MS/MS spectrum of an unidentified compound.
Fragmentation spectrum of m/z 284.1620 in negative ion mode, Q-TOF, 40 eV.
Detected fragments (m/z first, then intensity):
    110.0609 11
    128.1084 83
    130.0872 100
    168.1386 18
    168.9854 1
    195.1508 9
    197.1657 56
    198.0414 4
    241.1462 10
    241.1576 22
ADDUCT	[M-H]-
NEUTRAL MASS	285.1689
FRAGMENTS	241.1576 C12H21N2O3-; 197.1657 C11H21N2O-; 168.1386 C10H18NO-; 130.0872 C6H12NO2-; 128.1084 C7H14NO-
FORMULA	C13H23N3O4
GROUPS	carboxylic acid; amide; urea; piperidine
SMILES	CCC(C)C(NC(=O)C1CCCN(C(N)=O)C1)C(=O)O
